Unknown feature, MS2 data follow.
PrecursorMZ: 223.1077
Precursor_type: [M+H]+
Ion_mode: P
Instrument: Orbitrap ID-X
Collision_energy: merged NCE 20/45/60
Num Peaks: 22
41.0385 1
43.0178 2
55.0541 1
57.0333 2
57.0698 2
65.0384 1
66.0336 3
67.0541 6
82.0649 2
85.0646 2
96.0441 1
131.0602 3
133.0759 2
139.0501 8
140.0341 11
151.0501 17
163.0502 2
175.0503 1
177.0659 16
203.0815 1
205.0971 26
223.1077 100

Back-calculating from [M+H]+, 223.1077 - 1.0073 yields a neutral mass of 222.1004 Da.
Entry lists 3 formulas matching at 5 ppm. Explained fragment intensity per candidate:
C11H14N2O3 -0.1 ppm, 98%
C9H16F2N2S +0.9 ppm, 26%
C6H15ClN6O +3.8 ppm, 32%
m/z 131.0602 fits C8H7N2+ from C11H14N2O3 but has no sub-formula in C6H15ClN6O.
Given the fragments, C11H14N2O3 is the most plausible formula (-0.1 ppm; RDBE 6).
Fragment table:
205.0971 C11H13N2O2+, loss of water (H2O)
177.0659 C9H9N2O2+, loss of C2H6O
151.0501 C7H7N2O2+, loss of C4H8O
139.0501 C6H7N2O2+, loss of C5H8O
67.0541 C5H7+, loss of C6H8N2O3
Each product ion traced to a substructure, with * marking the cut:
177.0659 *CCCN(*)c1cc(C(=O)O)ccn1
151.0501 *CN(*)c1cc(C(=O)O)ccn1
139.0501 *N(*)c1cc(C(=O)O)ccn1
Formula C11H14N2O3 - structure O=C(O)c1ccnc(N2CCCC2CO)c1.
